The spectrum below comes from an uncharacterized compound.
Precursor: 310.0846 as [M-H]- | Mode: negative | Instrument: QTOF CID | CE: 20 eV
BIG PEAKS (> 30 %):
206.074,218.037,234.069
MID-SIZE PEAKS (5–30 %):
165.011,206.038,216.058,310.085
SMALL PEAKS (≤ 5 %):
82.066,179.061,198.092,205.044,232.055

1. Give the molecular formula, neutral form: C15H18ClNO4
2. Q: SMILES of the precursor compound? COCC1(C(=O)O)CCCN1C(=O)c1cc(Cl)ccc1C
3. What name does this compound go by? 1-(5-chloro-2-methylbenzoyl)-2-(methoxymethyl)pyrrolidine-2-carboxylic acid
